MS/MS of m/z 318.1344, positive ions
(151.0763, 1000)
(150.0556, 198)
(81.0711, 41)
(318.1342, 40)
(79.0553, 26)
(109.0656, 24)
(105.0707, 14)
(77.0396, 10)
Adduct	[M+H]+
Neutral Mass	317.1263
Candidate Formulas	C18H23NS2 (-0.2 ppm), C17H19NO5 (+2.5 ppm), C15H16FN5O2 (-5.3 ppm); 41 CHNOPSFCl formulas within 10 ppm
Formula	C17H19NO5
Rdbe	9
Smiles	COc1cc(C(=O)O)ccc1NC(=O)c1cc(C(C)C)oc1C
Instrument	Bruker timsTOF Pro 2
Collision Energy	20/40/60 eV combined
Ccs	181.3
